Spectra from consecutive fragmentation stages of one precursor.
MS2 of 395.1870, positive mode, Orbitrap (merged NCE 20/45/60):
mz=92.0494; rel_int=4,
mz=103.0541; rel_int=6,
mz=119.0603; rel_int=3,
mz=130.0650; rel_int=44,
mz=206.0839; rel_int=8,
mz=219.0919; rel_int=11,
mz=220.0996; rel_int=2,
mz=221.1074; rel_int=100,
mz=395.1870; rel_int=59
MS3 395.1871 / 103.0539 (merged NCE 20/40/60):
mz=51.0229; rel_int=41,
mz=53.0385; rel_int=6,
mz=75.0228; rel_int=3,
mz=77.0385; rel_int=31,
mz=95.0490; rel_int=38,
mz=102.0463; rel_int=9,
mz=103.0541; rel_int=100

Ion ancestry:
C25H23N4O+, minus C17H16N4O gives C8H7+
Precursor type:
[M+H]+
Which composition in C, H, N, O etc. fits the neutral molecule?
C25H22N4O
Structure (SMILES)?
n1(CC(=O)NC(Cc2ccccc2)c2nc3ccccc3[nH]2)ccc2ccccc21
